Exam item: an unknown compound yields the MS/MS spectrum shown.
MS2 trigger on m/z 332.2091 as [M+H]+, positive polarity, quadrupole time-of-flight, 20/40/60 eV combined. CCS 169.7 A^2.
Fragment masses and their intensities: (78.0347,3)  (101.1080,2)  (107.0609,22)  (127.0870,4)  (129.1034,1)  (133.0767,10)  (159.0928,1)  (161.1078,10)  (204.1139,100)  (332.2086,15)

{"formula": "C17H25N5O2", "smiles": "CCC1C(=O)NCCN1C(=O)NC1CCN(c2ccccn2)CC1"}
